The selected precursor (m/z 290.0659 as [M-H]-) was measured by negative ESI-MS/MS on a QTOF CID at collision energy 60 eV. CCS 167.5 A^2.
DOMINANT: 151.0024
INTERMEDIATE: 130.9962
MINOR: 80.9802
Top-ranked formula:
C15H14FNO2S
What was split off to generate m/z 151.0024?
C7H9NO2
Inferred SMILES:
c1(F)ccc2sc(C(=O)NC3CC4CCC3O4)cc2c1
